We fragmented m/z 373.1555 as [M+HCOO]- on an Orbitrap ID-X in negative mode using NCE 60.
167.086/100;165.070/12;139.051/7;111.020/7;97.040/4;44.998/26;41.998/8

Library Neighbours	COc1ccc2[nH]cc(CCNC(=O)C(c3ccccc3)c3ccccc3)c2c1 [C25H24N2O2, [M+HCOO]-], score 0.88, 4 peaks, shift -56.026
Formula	C19H21FN2O2
Groups	amide, benzene ring
Smiles	C(C(=O)NC(C)C(=O)NCCF)(c1ccccc1)c1ccccc1
